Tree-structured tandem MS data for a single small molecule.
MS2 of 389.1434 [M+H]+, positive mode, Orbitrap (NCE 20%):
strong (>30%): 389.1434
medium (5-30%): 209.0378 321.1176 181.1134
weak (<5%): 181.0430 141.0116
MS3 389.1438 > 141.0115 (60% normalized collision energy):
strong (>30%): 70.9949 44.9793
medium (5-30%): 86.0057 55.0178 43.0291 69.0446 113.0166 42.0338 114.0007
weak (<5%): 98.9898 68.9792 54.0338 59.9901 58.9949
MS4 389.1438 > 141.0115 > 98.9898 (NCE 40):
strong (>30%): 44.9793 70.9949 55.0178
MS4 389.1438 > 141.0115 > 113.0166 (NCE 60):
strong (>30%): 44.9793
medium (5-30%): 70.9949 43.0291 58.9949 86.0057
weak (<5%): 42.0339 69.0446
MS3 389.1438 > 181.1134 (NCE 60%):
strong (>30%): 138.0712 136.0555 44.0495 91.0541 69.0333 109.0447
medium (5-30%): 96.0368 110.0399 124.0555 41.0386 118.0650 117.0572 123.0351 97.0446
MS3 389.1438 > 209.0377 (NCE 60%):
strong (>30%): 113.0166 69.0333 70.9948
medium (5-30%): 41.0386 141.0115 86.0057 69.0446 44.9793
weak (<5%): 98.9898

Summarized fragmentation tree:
C19H22FN4O2S+ -(C14H17FN2O)-> C5H5N2OS+ -(CH2N2)-> C4H3OS+
C19H22FN4O2S+ -(C14H17FN2O)-> C5H5N2OS+ -(CO)-> C4H5N2S+
C19H22FN4O2S+ -(C9H8N2O2S)-> C10H14FN2+
C19H22FN4O2S+ -(C10H13FN2)-> C9H9N2O2S+
formula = C19H21FN4O2S
smiles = O=C(Nc1nc(CC(=O)N2CCN(c3ccc(F)cc3)CC2)cs1)C1CC1
